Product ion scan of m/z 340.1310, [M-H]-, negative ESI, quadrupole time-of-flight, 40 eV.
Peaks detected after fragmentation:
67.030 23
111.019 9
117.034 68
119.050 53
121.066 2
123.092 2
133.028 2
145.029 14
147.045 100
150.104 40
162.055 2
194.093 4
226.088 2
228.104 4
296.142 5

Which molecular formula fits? C18H19N3O4. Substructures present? carboxylic acid, amide, benzene ring, piperidine, pyrazole. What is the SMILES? O=C(O)c1cnn(C2CCN(C(=O)C3COc4ccccc43)CC2)c1.
